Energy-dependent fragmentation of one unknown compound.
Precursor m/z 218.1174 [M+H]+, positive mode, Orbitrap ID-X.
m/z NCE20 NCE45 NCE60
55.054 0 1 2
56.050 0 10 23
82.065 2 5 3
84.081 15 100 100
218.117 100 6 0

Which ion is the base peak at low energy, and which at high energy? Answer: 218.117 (C13H16NO2+) and 84.081 (C5H10N+), respectively.
1. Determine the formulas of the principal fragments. 84.081 C5H10N+, 56.050 C3H6N+
2. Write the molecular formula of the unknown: C13H15NO2
3. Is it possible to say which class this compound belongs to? Indolizidines
4. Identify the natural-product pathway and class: Alkaloids; Lysine alkaloids; Quinolizidine alkaloids
5. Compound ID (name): Securinine
6. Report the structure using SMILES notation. O=C1C=C2C=CC3CC2(O1)C1CCCCN31
